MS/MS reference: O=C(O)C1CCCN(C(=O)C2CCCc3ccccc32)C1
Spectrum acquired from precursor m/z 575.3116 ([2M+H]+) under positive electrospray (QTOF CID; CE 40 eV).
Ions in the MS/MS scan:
[84.083,5] = C5H10N+;[112.074,10];[130.087,11] = C6H12NO2+;[131.089,6] = C10H11+;[270.148,4];[288.160,100] = C17H22NO3+
CCS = 219.7
